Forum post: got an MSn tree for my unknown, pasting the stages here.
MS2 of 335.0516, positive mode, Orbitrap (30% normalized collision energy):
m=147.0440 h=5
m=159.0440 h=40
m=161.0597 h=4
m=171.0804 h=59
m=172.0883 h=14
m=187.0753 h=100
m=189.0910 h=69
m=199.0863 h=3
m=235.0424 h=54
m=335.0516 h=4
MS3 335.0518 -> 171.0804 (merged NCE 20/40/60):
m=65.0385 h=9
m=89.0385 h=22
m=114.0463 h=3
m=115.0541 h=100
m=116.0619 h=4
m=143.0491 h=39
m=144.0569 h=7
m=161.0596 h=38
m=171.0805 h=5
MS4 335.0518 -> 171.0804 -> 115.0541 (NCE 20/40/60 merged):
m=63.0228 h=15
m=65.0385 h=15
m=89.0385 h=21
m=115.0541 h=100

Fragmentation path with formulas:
C15H15N2O3S2+ -(C3H4N2O2S2)-> C12H11O+ -(C3H4O)-> C9H7+
{"adduct": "[M+H]+", "formula": "C15H14N2O3S2", "smiles": "CCOc1ccc(S(=O)(=O)Nc2nccs2)c2ccccc12"}
